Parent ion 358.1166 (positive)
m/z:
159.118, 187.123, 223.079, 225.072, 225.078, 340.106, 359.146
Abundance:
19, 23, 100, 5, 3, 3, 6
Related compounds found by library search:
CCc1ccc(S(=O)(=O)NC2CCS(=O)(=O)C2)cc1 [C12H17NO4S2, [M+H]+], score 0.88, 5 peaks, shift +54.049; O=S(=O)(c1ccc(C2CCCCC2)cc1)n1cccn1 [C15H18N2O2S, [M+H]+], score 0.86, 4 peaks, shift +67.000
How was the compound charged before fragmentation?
[M+H]+
What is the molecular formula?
C16H23NO4S2
Proper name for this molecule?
4-cyclohexyl-N-(1,1-dioxo-1lambda6-thiolan-3-yl)benzene-1-sulfonamide
Structure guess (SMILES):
S1(=O)(=O)CCC(NS(=O)(=O)c2ccc(C3CCCCC3)cc2)C1
Instrument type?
Bruker timsTOF Pro 2
Which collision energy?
20 eV
CCS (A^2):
187.8
